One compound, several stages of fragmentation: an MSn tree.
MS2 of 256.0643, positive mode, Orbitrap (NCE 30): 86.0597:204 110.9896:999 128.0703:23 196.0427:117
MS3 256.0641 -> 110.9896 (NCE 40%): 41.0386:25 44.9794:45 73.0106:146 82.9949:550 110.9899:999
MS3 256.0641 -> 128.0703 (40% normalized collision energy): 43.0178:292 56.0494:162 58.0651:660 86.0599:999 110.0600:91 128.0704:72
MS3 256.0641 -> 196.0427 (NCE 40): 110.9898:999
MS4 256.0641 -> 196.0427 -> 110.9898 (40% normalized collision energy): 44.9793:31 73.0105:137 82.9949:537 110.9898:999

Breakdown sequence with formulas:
C11H14NO4S+ -(C6H11NO3)-> C5H3OS+
C11H14NO4S+ -(C5H4O2S)-> C6H10NO2+
C11H14NO4S+ -(C2H4O2)-> C9H10NO2S+ -(C4H7NO)-> C5H3OS+
{"adduct": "[M+H]+", "formula": "C11H13NO4S", "smiles": "O=C(O)CC1COCCN1C(=O)c1ccsc1"}
